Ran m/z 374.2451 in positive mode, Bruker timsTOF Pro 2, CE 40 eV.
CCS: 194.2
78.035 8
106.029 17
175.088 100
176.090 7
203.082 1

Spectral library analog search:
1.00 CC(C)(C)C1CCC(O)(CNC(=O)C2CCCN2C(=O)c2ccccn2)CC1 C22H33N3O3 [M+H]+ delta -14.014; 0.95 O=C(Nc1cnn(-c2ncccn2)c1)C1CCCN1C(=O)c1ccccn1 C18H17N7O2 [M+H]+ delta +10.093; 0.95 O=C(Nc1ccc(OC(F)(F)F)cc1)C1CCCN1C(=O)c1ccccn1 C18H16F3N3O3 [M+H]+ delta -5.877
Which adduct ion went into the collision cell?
[M+H]+
Write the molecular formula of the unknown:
C21H31N3O3
Loss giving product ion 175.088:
C11H21NO2
Identify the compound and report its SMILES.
CCCOC1(CNC(=O)C2CCCN2C(=O)c2ccccn2)CCCCC1
